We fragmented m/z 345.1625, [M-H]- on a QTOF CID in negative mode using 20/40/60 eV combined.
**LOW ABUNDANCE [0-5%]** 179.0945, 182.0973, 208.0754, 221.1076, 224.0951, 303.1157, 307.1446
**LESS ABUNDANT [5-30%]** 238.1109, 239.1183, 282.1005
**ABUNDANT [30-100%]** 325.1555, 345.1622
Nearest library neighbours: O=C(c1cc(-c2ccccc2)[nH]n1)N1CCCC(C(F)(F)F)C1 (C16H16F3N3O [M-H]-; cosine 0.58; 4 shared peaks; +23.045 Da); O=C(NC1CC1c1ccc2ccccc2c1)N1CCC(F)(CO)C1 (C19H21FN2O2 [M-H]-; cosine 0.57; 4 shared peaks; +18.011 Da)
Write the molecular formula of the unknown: C19H23FN2O3
Top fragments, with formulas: 325.1555 C19H21N2O3-, 239.1183 C15H15N2O-, 238.1109 C15H14N2O-
Equivalents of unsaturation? 9
What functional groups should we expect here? ester, amide, benzene ring, aryl fluoride
Common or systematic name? propan-2-yl 5-{[(2-fluorophenyl)methyl](methyl)carbamoyl}-2,4-dimethyl-1H-pyrrole-3-carboxylate
Structure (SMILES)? CN(Cc1ccccc1F)C(=O)c1[nH]c(C)c(C(=O)OC(C)C)c1C
